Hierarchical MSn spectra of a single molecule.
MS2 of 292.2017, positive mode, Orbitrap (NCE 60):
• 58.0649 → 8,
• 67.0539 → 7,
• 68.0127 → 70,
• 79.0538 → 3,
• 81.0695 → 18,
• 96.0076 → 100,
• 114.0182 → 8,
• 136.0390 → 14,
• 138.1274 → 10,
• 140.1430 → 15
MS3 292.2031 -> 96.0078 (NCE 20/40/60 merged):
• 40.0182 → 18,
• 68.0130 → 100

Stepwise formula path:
C16H26N3O2+ -(C12H24N2)-> C4H2NO2+
adduct: [M+H]+
formula: C16H25N3O2
smiles: CC(C)(N)c1nocc1C(=O)N1CCC2(CCCCC2)C1
